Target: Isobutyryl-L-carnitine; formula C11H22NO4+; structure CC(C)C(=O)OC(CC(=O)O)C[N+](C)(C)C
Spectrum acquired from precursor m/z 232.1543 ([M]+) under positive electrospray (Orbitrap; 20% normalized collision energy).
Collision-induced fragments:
TALL (30-100%): [85.0283 [C4H5O2+] 232.1547 [C11H22NO4+]]
MEDIUM (5-30%): [60.0807 [C3H10N+] 173.0810 [C8H13O4+]]
SHORT (0-5%): [144.1020 [C7H14NO2+]]
